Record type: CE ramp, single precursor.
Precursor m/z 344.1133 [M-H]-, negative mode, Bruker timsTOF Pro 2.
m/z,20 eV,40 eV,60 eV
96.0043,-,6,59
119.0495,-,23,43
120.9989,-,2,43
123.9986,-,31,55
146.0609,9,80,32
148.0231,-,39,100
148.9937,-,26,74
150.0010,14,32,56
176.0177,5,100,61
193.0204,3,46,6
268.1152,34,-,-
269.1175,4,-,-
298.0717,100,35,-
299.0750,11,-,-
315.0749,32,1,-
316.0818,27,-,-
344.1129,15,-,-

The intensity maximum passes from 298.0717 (C17H13FNOS-) at low energy to 148.0231 (C8H6NS-) at high energy.
1. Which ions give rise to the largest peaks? 316.0818 C17H15FNO2S-, 315.0749 C17H14FNO2S-, 298.0717 C17H13FNOS-, 268.1152 C17H15FNO-, 193.0204 C9H7NO2S-, 176.0177 C9H6NOS-, 150.0010 C7H4NOS-, 148.9937 C7H3NOS-
2. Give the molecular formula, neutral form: C19H20FNO2S
3. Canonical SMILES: CCS(=O)c1ccccc1C(=O)NC1CC(c2ccc(F)cc2)C1
